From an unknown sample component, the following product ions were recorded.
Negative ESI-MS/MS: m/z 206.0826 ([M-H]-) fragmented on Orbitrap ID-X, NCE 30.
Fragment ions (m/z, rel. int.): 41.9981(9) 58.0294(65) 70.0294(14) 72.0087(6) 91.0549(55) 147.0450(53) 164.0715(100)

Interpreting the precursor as [M-H]- gives M = 206.0826 + 1.0073, i.e. 207.0899 Da.
3 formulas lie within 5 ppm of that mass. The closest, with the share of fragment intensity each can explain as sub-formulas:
C11H13NO3 +1.6 ppm, 100%
C9H15F2NS +2.7 ppm, 18%
C8H14FNO4 -3.9 ppm, 31%
Peak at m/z 164.0715: consistent with C9H10NO2- from C11H13NO3, impossible for C8H14FNO4.
Result: C11H13NO3 explains the most MS/MS signal at +1.6 ppm, RDBE 6.
Sub-formulas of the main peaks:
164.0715 C9H10NO2-, loss of ketene (C2H2O)
147.0450 C9H7O2-, loss of C2H5NO
91.0549 C7H7-, loss of C4H5NO3
72.0087 C2H2NO2-, loss of C9H10O
70.0294 C3H4NO-, loss of C8H8O2
58.0294 C2H4NO-, loss of C9H8O2
41.9981 CNO-, loss of C10H12O2; cyanate
The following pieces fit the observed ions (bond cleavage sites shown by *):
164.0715 *NC(Cc1ccccc1)C(=O)O
147.0450 *C(Cc1ccccc1)C(=O)O
91.0549 *Cc1ccccc1
72.0087 *NC(*)C(=O)O
Natural-product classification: Amino acids and Peptides > Small peptides
Source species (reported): Caenorhabditis elegans
Name: N-Acetyl-L-phenylalanine; Formula: C11H13NO3; SMILES: CC(=O)NC(Cc1ccccc1)C(=O)O
